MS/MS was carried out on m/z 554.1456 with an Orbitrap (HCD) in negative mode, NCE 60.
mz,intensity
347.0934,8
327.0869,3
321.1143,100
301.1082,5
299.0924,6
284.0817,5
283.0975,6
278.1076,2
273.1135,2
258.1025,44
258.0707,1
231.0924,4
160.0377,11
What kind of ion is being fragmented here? [M+HCOO]-
What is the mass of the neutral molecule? 509.1475
What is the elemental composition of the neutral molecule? C26H19F4N5O2
Output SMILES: C(=O)(Nc1cccc(C(F)(F)F)c1)Nc1ccc(-c2ccc(-c3ncc(C)[nH]3)c3c2CNC3=O)c(F)c1
